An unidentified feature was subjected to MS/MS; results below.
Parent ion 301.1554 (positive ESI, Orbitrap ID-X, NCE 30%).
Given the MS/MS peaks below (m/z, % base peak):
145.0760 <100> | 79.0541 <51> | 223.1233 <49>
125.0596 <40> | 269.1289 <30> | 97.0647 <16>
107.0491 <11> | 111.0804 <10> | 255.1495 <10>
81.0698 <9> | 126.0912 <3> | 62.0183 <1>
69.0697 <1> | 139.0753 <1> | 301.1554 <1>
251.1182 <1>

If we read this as [M+H]+, the neutral should be 301.1554 - 1.0073 = 300.1481 Da.
For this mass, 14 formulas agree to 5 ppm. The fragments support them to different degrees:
C10H20N8OS +0.2 ppm, 70%
C14H21FN2O4 -1.4 ppm, 52%
C8H22FN6O3P +2.1 ppm, 69%
C17H20N2O3 +2.4 ppm, 99%
C15H22F2N2S +3.2 ppm, 49%
The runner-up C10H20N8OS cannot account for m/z 223.1233, which C17H20N2O3 explains as C15H15N2+.
Most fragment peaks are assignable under C17H20N2O3, so it is kept (+2.4 ppm, RDBE 9).
Given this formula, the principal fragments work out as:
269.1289 C16H17N2O2+, loss of methanol (CH4O)
255.1495 C16H19N2O+, loss of formic acid (or H2O + CO) (CH2O2)
223.1233 C15H15N2+, loss of C2H6O3
145.0760 C9H9N2+, loss of C8H12O3
125.0596 C7H9O2+, loss of C10H12N2O
111.0804 C7H11O+, loss of C10H10N2O2
107.0491 C7H7O+, loss of C10H14N2O2
97.0647 C6H9O+, loss of C11H12N2O2
79.0541 C6H7+, loss of C11H14N2O3
Product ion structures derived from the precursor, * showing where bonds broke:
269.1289 *C1CCC(C(=O)O)(n2cc(-c3ccccc3)cn2)CC1
255.1495 *C1(n2cc(-c3ccccc3)cn2)CCC(OC)CC1
223.1233 *C1CCC(*)(n2cc(-c3ccccc3)cn2)CC1
145.0760 *n1cc(-c2ccccc2)cn1
The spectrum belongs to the C17H20N2O3 compound COC1CCC(C(=O)O)(n2cc(-c3ccccc3)cn2)CC1.
